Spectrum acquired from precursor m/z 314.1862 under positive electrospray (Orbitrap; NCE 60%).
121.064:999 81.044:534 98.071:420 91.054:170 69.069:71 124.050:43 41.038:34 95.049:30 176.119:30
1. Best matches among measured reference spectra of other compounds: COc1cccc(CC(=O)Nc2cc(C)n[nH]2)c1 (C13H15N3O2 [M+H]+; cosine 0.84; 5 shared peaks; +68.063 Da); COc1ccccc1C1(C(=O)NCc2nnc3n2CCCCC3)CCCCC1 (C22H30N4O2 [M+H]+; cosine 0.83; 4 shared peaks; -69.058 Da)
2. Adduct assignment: [M+H]+
3. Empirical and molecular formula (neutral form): C18H23N3O2
4. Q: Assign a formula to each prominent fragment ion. 121.064 C8H9O+, 98.071 C4H8N3+, 81.044 C4H5N2+
5. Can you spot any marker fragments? 91.054 = benzyl/tropylium
6. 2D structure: COc1cccc(CC(=O)Nc2cnn(C3CCCC3)c2C)c1
